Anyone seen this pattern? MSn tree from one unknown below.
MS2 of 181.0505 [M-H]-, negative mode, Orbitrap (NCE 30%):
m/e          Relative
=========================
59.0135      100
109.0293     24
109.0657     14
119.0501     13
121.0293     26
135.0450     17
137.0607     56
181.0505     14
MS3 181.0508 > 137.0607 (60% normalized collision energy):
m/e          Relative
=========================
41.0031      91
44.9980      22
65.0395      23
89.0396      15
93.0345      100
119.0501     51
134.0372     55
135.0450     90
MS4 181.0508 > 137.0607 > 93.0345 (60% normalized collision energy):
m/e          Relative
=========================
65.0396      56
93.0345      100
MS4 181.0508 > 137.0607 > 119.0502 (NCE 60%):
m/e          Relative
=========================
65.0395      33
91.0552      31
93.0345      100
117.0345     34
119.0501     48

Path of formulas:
C9H9O4- -(CO2)-> C8H9O2- -(C2H4O)-> C6H5O-
C9H9O4- -(CO2)-> C8H9O2- -(H2O)-> C8H7O-
Formula	C9H10O4
Class	Phenylpropanoic acids
Smiles	O=C(O)CCc1ccc(O)c(O)c1
Name	Dihydrocaffeic acid
